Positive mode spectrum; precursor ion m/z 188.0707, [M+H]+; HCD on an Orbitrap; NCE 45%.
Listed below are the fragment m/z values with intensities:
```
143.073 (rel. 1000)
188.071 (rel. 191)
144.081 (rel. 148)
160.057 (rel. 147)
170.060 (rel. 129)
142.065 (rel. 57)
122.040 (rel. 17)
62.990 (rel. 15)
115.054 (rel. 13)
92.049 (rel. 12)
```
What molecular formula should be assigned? C11H9NO2. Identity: 2-(isoquinolin-6-yl)acetic acid. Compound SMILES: C(C(=O)O)c1ccc2cnccc2c1.
